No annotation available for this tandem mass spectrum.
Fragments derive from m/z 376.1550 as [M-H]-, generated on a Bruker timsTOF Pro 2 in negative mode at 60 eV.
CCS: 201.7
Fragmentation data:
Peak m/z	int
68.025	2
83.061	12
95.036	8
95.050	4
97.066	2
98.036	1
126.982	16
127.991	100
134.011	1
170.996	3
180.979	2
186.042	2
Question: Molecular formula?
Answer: C18H24ClN5O2
Question: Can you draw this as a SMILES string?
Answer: C(C)(C)n1cnnc1CNC(=O)c1cnc(OC2CCCCC2)c(Cl)c1
Question: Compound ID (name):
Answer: 5-chloro-6-(cyclohexyloxy)-N-{[4-(propan-2-yl)-4H-1,2,4-triazol-3-yl]methyl}pyridine-3-carboxamide
